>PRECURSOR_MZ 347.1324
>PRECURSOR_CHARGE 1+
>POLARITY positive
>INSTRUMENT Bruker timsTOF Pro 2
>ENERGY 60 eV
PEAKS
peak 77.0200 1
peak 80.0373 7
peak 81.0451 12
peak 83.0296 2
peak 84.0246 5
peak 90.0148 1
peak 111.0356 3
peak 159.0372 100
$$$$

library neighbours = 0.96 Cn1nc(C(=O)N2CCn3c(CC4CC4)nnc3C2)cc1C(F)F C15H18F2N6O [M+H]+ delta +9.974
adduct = [M+H]+
candidate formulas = C10H23ClN4O7 (-1.2 ppm), C17H16F2N4O2 (+2.9 ppm), C11H19ClN8O3 (-5.0 ppm); 78 CHNOPSFCl formulas within 10 ppm
formula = C17H16F2N4O2
precursor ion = C17H17F2N4O2+
fragments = 81.0451 C4H5N2+, 80.0373 C4H4N2+
smiles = Cn1nc(-c2nc(-c3cccc4c3OC(C)(C)C4)no2)cc1C(F)F
